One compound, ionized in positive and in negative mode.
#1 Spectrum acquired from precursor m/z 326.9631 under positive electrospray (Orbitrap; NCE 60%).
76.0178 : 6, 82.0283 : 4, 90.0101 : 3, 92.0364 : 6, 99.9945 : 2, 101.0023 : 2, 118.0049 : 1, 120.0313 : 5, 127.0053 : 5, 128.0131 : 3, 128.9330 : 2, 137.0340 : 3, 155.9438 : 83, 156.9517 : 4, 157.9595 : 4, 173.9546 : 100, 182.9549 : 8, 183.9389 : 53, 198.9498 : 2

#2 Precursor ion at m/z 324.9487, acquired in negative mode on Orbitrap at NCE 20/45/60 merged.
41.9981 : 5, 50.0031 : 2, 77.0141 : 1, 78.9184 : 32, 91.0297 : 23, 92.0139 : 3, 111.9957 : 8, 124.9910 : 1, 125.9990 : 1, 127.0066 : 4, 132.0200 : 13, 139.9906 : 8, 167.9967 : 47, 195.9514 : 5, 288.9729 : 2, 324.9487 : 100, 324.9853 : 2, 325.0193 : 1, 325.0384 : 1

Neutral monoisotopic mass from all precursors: 325.9558 from 326.9631 as [M+H]+, 325.9560 from 324.9487 as [M-H]-.
Formula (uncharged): C11H8BrClN4O. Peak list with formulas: from the [M-H]- precursor, 167.9967 C6H3ClN3O-; 132.0200 C6H2N3O-; 111.9957 C5H3ClN-; 91.0297 C5H3N2-; 78.9184 Br-. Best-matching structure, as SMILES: O=C(NNc1cccc(Cl)n1)c1cncc(Br)c1.
